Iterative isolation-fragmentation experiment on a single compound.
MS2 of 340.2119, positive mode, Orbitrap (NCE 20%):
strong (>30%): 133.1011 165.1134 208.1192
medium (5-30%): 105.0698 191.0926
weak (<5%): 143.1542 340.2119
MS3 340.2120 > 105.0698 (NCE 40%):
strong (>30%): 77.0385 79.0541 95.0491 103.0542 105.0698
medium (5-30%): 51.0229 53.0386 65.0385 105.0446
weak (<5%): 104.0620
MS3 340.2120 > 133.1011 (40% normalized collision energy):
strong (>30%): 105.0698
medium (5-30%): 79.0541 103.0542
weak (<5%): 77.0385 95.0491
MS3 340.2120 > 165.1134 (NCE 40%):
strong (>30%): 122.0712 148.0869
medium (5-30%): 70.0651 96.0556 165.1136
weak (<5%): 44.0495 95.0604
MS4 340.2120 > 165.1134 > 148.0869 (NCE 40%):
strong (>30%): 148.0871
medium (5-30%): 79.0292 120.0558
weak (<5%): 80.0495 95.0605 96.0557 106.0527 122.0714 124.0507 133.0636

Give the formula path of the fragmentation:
C19H26N5O+ -(C11H17N5O)-> C8H9+
C19H26N5O+ -(C9H13N5O)-> C10H13+
C19H26N5O+ -(C11H13NO)-> C8H13N4+ -(H3N)-> C8H10N3+
Q: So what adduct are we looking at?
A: [M+H]+
Q: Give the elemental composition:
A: C19H25N5O
Q: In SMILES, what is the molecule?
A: CCC(NC(=O)N1CCN(c2cccnn2)CC1)c1ccc(C)cc1
